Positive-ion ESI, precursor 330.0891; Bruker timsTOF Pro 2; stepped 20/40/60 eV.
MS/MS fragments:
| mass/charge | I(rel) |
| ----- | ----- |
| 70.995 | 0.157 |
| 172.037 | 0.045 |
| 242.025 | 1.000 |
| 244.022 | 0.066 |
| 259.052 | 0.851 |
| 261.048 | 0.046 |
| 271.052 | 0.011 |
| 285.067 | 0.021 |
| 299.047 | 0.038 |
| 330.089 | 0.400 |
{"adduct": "[M+H]+", "formula": "C14H14F3N3OS", "precursor_ion": "C14H15F3N3OS+", "fragments": "261.048 C13H10FN2OS+, 259.052 C11H10F3N2S+, 242.025 C11H7F3NS+", "smiles": "CNCC(=O)NCc1csc(-c2ccc(C(F)(F)F)cc2)n1"}
